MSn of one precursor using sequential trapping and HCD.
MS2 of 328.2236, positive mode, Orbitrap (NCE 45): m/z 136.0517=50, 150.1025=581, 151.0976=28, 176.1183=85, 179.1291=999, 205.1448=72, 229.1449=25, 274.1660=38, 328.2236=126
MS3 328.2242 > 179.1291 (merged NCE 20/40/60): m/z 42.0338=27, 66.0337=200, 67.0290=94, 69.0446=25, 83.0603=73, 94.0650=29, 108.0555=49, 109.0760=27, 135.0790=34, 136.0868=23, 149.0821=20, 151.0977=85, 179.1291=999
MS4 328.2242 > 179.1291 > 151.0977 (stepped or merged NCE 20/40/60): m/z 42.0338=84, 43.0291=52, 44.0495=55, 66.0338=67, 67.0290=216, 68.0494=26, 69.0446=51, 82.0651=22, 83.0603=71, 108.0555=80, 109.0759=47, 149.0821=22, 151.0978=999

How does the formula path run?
C17H26N7+ -(C8H11N3)-> C9H15N4+ -(C2H4)-> C7H11N4+
Adduct	[M+H]+
Formula	C17H25N7
Name	N-Ethyl-2-[4-(5-ethylpyrimidin-2-yl)piperazin-1-yl]-6-methylpyrimidin-4-amine
Smiles	CCNc1cc(C)nc(N2CCN(c3ncc(CC)cn3)CC2)n1
